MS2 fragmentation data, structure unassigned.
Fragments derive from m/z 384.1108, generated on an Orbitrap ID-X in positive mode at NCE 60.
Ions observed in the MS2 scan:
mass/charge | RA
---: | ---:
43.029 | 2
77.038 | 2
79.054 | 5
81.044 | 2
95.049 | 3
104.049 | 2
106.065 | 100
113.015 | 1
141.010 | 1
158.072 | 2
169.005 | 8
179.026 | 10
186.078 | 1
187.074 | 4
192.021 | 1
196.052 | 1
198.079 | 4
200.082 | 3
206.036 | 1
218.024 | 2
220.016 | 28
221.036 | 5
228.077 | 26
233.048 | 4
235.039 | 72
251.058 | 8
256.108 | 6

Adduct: [M+H]+
Formula: C20H18ClN3O3
Smiles: COc1ccc(-c2ccc(C=NNC(=O)CNc3ccccc3)o2)cc1Cl
